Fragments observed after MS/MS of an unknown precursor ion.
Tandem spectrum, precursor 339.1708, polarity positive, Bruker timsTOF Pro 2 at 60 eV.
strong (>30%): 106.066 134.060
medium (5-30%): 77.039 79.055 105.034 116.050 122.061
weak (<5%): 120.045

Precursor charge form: [M+H]+
Neutral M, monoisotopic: 338.1630
Which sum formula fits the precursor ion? C20H23N2O3+
Annotate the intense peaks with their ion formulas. 134.060 C8H8NO+, 122.061 C7H8NO+, 120.045 C7H6NO+, 116.050 C8H6N+, 106.066 C7H8N+, 105.034 C7H5O+, 79.055 C6H7+, 77.039 C6H5+
How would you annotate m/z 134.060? C8H8NO+
What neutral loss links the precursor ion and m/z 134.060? C12H15NO2
Are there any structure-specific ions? 77.039 = phenyl
Molecular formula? C20H22N2O3
Unsaturation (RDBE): 11
Anyone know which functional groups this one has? amide, benzene ring
Write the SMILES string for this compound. CCC1CN(C(=O)Cc2ccccc2NC(C)=O)c2ccccc2O1
